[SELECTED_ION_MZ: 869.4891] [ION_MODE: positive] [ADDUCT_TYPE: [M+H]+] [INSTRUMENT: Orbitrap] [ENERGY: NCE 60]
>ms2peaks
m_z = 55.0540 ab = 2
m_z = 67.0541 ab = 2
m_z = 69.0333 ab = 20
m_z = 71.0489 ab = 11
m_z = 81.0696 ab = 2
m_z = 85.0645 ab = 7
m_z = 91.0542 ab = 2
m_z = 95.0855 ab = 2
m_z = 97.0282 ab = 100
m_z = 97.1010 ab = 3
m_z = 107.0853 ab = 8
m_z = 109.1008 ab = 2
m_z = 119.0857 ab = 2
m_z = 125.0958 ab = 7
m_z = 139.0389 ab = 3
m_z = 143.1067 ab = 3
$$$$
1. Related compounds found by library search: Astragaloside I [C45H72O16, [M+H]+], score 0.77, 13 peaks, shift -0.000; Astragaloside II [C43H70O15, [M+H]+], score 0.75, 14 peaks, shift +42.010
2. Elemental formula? C45H72O16
3. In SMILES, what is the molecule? CC(=O)OC1COC(OC2CCC34CC35CCC3(C)C(C6(C)CCC(C(C)(C)O)O6)C(O)CC3(C)C5CC(OC3OC(CO)C(O)C(O)C3O)C4C2(C)C)C(OC(C)=O)C1O
4. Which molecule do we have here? Isoastragaloside I
5. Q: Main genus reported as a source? Astragalus
